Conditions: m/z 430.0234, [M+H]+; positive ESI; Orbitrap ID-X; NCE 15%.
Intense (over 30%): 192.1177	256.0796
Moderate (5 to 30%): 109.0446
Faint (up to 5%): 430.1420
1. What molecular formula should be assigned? C16H17BrFN3O3S
2. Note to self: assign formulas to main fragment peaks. 109.0446 C7H6F+
3. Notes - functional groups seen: sulfonamide, benzene ring, piperidine, pyrimidine, aryl fluoride, aryl bromide
4. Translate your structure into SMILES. O=S(=O)(Cc1ccc(F)cc1)N1CCCC(Oc2ncc(Br)cn2)C1
